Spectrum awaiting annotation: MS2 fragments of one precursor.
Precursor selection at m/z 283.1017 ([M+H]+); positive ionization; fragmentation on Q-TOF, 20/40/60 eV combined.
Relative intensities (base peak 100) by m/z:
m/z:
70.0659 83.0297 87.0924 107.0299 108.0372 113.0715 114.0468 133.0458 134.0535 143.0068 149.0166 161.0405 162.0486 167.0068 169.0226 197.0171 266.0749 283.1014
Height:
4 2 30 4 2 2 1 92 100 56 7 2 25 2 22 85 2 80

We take [M+H]+, so the intact neutral weighs 283.1017 - 1.0073 = 282.0944 Da.
Formula: C14H16ClFN2O, +3.2 ppm, RDBE 7 (one of 31 candidates at 10 ppm).
What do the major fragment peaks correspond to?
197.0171 C10H7ClFO+, loss of C4H10N2
143.0068 C7H5ClF+, loss of C7H12N2O
134.0535 C9H7F+, loss of C5H10ClN2O
133.0458 C9H6F+, loss of C5H11ClN2O
87.0924 C4H11N2+, loss of C10H6ClFO
Taken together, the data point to NC1CCN(C(=O)C2CC2c2c(F)cccc2Cl)C1 (C14H16ClFN2O).
